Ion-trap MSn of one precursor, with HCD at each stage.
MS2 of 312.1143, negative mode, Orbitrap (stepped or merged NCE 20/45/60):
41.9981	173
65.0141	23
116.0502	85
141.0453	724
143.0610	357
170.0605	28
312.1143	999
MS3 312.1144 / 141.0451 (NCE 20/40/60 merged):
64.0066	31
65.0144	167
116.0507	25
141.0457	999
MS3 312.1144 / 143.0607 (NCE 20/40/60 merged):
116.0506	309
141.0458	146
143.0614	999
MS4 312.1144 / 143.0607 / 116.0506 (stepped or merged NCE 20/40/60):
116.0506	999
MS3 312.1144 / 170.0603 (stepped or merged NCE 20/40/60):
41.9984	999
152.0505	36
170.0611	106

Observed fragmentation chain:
C20H14N3O-, minus C11H9NO gives C9H5N2-
C20H14N3O-, minus C11H7NO gives C9H7N2-, minus CHN gives C8H6N-
C20H14N3O-, minus C9H6N2 gives C11H8NO-
adduct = [M-H]-
formula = C20H15N3O
smiles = O=C(NN=Cc1c[nH]c2ccccc12)c1cccc2ccccc12
